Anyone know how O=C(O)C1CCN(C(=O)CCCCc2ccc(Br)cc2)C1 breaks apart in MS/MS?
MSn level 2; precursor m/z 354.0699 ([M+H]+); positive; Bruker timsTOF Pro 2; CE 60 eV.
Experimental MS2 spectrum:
- Big peaks (above 30% of base peak): 168.9651 [C7H6Br+]	116.0627 [C9H8+]
- Mid-size peaks (5-30%): 115.0549 [C9H7+]	104.0626 [C8H8+]	98.0605 [C5H8NO+]	90.0469 [C7H6+]	89.0392 [C7H5+]
